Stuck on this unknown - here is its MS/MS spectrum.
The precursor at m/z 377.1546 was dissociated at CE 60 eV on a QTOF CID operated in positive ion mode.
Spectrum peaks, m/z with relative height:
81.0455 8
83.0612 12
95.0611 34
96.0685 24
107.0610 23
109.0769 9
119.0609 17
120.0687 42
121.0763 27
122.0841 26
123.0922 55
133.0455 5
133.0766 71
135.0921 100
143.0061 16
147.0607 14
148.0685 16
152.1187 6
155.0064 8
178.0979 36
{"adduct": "[M+H]+", "neutral_mass": "376.1466", "formula": "C19H22ClFN4O", "smiles": "Cn1ccnc1C1CCN(C(=O)NCC2(c3ccc(F)cc3Cl)CC2)C1"}
